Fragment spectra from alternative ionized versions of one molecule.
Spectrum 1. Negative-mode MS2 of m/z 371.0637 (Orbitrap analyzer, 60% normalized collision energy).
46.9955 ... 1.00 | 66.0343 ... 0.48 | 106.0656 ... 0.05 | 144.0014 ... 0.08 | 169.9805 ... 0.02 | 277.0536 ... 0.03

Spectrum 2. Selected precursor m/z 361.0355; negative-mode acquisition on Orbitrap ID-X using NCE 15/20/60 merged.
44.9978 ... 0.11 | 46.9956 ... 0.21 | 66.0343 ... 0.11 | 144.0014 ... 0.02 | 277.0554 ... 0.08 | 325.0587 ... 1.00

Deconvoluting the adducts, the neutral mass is 326.0655 from 371.0637 as [M+HCOO]-; 326.0661 from 361.0355 as [M+Cl]-.
Give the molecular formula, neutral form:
C15H16ClFN2OS
Key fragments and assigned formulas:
from the [M+HCOO]- precursor, 277.0536 C14H11ClFN2O-, 106.0656 C7H8N-, 66.0343 C4H4N-, 46.9955 CH3S-
Propose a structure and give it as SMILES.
CSCCC(C(=O)Nc1ccc(F)c(Cl)c1)n1cccc1
